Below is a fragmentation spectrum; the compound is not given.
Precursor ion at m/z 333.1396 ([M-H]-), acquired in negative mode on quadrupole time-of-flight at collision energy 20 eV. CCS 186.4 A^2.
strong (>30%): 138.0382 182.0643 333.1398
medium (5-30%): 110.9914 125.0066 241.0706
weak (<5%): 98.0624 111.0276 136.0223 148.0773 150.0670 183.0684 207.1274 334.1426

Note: [M-H]- assumed; M = 333.1396 + 1.0073 = 334.1469 Da.
formula_candidates=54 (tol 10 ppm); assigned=C16H22N4O2S; error=+1.6 ppm; rdbe=8
What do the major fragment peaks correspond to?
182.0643 C9H12NOS-, loss of C7H9N3O
138.0382 C7H8NS-, loss of C9H13N3O2
125.0066 C6H5OS-, loss of C10H16N4O
111.0276 C6H7S-, loss of C10H14N4O2
110.9914 C5H3OS-, loss of C11H18N4O
Putative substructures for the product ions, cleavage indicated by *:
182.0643 *N1CC(C)OC(c2ccsc2)C1
125.0066 *CC(O*)c1ccsc1
111.0276 *CC(*)c1ccsc1
110.9914 *OC(*)c1ccsc1
Identification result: 2-methyl-N-[1-(propan-2-yl)-1H-pyrazol-4-yl]-6-(thiophen-3-yl)morpholine-4-carboxamide (C16H22N4O2S) with SMILES CC1CN(C(=O)Nc2cnn(C(C)C)c2)CC(c2ccsc2)O1.
